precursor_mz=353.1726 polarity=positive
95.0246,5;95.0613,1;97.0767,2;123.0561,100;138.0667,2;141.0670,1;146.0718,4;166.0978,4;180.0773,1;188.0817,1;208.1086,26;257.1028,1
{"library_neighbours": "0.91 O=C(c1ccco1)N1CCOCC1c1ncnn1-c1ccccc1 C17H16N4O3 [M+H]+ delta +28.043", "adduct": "[M+H]+", "formula": "C18H20N6O2", "groups": "amide, benzene ring, morpholine, imidazole", "smiles": "CCn1ccnc1C(=O)N1CCOCC1c1ncnn1-c1ccccc1", "instrument": "Bruker timsTOF Pro 2", "collision_energy": "40 eV", "ccs": "179.2"}
